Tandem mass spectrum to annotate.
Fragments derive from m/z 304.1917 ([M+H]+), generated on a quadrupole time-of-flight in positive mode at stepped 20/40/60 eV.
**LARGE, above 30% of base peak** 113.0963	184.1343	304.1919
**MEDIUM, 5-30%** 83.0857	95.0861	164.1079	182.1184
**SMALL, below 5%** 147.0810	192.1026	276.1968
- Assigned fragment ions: 276.1968 C17H26NO2+, 184.1343 C10H18NO2+, 182.1184 C10H16NO2+, 164.1079 C10H14NO+, 113.0963 C7H13O+, 95.0861 C7H11+, 83.0857 C6H11+
- m/z 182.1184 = C10H16NO2+
- Proposed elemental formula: C18H25NO3
- Number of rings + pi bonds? 7
- Putative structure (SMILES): c1c(C)ccc2c1CN(C(=O)C1OCCC1C(C)C)CCO2
